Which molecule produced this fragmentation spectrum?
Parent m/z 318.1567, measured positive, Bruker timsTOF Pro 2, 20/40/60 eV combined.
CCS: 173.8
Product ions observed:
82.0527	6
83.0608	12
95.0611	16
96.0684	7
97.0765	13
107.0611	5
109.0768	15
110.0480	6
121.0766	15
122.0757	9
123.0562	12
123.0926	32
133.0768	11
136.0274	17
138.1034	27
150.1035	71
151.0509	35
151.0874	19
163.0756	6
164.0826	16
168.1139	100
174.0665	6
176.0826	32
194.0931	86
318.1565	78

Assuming [M+H]+, subtracting the adduct gives 318.1567 - 1.0073 = 317.1494 Da for the neutral.
Tolerance 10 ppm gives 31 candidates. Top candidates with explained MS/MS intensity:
C15H19N5O3 +2.0 ppm, 98%
C9H20N9O2P +5.3 ppm, 98%
C10H17F2N9O -9.4 ppm, 98%
C13H18F3N5O +9.7 ppm, 97%
Equal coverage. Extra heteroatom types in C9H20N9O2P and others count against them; C15H19N5O3 stands (+2.0 ppm, RDBE 9).
Here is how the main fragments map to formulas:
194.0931 C9H12N3O2+, loss of C6H8N2O
168.1139 C8H14N3O+, loss of C7H6N2O2
151.0509 C7H7N2O2+, loss of C8H13N3O
150.1035 C8H12N3+, loss of C7H8N2O3
123.0926 C7H11N2+, loss of C8H9N3O3
Fragment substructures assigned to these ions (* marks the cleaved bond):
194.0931 *C(=O)NC1CCOC1c1nccn1C
168.1139 *NC1CCOC1c1nccn1C
151.0509 *C(=O)Nc1cccnc1OC
It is 1-(2-methoxypyridin-3-yl)-3-[(2S,3S)-2-(1-methyl-1H-imidazol-2-yl)oxolan-3-yl]urea, C15H19N5O3; SMILES string COc1ncccc1NC(=O)NC1CCOC1c1nccn1C.
